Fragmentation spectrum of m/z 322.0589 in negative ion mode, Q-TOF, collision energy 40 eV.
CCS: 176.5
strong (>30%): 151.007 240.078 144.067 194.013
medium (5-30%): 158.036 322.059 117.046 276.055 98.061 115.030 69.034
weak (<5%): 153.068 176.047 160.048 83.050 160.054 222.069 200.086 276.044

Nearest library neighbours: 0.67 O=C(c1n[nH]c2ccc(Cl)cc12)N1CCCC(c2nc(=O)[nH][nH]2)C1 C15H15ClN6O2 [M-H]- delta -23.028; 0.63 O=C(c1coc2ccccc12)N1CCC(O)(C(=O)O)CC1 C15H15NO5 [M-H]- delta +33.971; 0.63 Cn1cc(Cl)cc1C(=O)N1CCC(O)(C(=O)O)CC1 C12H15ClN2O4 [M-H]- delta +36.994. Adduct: [M-H]-. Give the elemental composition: C14H14ClN3O4. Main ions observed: 276.055 C13H11ClN3O2-, 240.078 C13H10N3O2-, 194.013 C8H5ClN3O-, 158.036 C8H4N3O-, 151.007 C7H4ClN2-, 144.067 C6H10NO3-, 117.046 C7H5N2-, 98.061 C5H8NO-. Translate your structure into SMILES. O=C(c1cnn2cccc(Cl)c12)N1CCC(O)(C(=O)O)CC1. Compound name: 1-{4-chloropyrazolo[1,5-a]pyridine-3-carbonyl}-4-hydroxypiperidine-4-carboxylic acid.
